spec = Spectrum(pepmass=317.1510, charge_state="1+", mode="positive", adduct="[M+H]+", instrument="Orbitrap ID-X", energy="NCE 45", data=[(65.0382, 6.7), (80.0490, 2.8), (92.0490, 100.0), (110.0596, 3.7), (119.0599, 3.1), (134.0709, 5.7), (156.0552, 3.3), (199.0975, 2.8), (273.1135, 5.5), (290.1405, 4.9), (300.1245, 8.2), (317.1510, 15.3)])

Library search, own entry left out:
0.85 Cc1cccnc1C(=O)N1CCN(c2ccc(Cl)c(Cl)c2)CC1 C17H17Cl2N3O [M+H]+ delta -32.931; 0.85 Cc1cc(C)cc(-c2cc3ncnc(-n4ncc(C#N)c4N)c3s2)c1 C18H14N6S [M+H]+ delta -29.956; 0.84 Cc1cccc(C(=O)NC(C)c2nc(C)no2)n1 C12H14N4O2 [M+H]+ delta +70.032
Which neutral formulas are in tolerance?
C13H27F2O2PS (-0.1 ppm), C18H16N6 (+0.2 ppm), C12H26FO6P (-4.4 ppm); 25 CHNOPSFCl formulas within 5 ppm
Give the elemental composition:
C18H16N6
Product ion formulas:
300.1245 C18H14N5+, 92.0490 C6H6N+
Neutral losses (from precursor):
H3N (ammonia) to 300.1245
SMILES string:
c1(-n2ncc3c(NCc4cccnc4)ncnc32)cccc(C)c1
